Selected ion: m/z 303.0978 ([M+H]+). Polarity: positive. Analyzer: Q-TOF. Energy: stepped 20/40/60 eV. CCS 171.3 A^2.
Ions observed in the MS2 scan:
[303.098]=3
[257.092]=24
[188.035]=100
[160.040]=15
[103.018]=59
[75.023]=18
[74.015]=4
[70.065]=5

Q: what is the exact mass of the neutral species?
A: 302.0903
Q: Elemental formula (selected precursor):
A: C15H15N2O5+
Q: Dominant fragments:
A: 257.092 C14H13N2O3+; 188.035 C10H6NO3+; 160.040 C9H6NO2+; 103.018 C7H3O+; 75.023 C6H3+; 74.015 C6H2+; 70.065 C4H8N+
Q: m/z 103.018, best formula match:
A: C7H3O+
Q: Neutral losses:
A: CH2O2 (formic acid (or H2O + CO)) to 257.092
Q: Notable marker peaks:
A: 70.065 = pyrrolinium (proline/pyrrolidine immonium)
Q: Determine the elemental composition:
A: C15H14N2O5
Q: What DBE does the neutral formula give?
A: 10
Q: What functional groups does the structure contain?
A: carboxylic acid; amide; imide; benzene ring; pyrrolidine
Q: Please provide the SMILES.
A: CN1C(=O)c2ccc(C(=O)N3CCCC3C(=O)O)cc2C1=O
Q: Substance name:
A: (2S)-1-(2-methyl-1,3-dioxo-2,3-dihydro-1H-isoindole-5-carbonyl)pyrrolidine-2-carboxylic acid
